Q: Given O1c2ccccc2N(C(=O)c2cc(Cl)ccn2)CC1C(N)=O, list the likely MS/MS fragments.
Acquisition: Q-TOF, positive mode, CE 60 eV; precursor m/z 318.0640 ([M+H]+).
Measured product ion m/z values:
over 30% at m/z 111.995.
5 to 30% at m/z 76.019	104.050	133.053.
up to 5% at m/z 75.011	84.985	130.006.
